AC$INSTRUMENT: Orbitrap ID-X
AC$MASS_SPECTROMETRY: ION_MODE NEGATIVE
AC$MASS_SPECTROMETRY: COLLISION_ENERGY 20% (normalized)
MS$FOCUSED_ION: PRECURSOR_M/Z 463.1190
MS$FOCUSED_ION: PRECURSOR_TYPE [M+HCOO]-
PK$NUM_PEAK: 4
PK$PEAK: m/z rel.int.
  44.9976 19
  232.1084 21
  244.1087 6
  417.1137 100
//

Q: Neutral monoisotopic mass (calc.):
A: 418.1208
Q: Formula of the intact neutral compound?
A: C20H20ClFN4O3
Q: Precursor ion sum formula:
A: C21H21ClFN4O5-
Q: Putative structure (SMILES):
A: CNC(=O)CNC(=O)c1cccc(NC2CCN(c3ccc(Cl)c(F)c3)C2=O)c1
